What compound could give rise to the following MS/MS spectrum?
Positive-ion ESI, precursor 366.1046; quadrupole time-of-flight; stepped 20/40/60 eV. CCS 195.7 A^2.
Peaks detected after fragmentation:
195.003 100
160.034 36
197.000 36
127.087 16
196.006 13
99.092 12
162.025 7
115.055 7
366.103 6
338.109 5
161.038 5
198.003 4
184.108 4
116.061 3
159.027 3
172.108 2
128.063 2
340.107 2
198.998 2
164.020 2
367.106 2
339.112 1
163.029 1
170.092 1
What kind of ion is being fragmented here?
[M+H]+
Exact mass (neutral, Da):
365.0965
Product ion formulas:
195.003 C10H8ClS+, 160.034 C10H8S+, 127.087 C6H11N2O+
Note: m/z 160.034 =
C10H8S+
Molecular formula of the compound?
C17H20ClN3O2S
Deduced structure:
Cc1c(CNC(=O)CN2CCN(C)C(=O)C2)sc2ccc(Cl)cc12
